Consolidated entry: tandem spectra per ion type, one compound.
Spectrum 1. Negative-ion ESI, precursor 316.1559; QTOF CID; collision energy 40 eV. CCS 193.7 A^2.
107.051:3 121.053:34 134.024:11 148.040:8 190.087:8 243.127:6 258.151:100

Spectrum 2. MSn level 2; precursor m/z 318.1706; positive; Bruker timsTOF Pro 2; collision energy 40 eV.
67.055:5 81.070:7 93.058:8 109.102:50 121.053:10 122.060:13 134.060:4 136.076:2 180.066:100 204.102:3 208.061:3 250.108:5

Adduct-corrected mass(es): 317.1632 from 316.1559 as [M-H]-, 317.1633 from 318.1706 as [M+H]+.
{"formula": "C18H23NO4", "fragments": "from the [M+H]+ precursor, 180.066 C9H10NO3+, 122.060 C7H8NO+, 121.053 C7H7NO+, 109.102 C8H13+, 93.058 C6H7N+", "smiles": "CC1=CCC(C)(C(=O)Nc2ccc(OCC(=O)O)cc2C)CC1"}
